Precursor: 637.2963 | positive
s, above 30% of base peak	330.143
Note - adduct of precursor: [2M+Na]+. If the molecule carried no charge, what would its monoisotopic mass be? 307.1532. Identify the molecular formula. C15H21N3O4. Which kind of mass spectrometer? Bruker timsTOF Pro 2. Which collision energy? 40 eV. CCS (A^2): 259.1.
